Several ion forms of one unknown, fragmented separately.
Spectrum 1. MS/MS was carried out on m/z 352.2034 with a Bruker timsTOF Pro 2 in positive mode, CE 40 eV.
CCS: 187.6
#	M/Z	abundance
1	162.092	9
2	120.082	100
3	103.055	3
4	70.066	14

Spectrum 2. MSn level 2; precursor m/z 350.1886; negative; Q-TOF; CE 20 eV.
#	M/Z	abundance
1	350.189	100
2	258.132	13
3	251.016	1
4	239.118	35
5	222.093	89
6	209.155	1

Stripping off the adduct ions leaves 351.1961 from 352.2034 as [M+H]+; 351.1959 from 350.1886 as [M-H]-.
Formula	C21H25N3O2
Fragments	from the [M+H]+ precursor, 162.092 C10H12NO+; 120.082 C8H10N+; 70.066 C4H8N+
Smiles	N(C(=O)C(Cc1ccccc1)NC(=O)CC1CCCN1)c1ccccc1
